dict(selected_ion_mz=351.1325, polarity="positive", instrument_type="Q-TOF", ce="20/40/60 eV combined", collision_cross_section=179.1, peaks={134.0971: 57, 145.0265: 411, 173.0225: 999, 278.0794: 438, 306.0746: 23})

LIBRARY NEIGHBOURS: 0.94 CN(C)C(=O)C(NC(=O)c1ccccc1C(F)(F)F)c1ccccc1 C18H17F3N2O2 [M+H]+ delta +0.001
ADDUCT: [M+H]+
FORMULA: C18H17F3N2O2
FRAGMENTS: 278.0794 C15H11F3NO+, 173.0225 C8H4F3O+, 145.0265 C7H4F3+
SMILES: N(C)(C)C(=O)C(NC(=O)c1ccc(C(F)(F)F)cc1)c1ccccc1
